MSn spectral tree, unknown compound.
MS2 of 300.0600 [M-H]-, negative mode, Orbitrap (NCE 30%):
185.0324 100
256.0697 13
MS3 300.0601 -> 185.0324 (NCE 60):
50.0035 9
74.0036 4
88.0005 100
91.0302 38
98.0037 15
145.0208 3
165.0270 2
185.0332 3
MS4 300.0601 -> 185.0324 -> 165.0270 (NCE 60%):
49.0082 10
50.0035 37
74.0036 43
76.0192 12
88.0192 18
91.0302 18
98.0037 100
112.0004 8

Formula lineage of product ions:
C12H9F3N3O3- -(C4H5NO3)-> C8H4F3N2- -(FH)-> C8H3F2N2-
{"formula": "C12H10F3N3O3", "smiles": "c1(C(F)(F)F)cn2ccc(C(=O)NC(C)C(=O)O)cc2n1"}
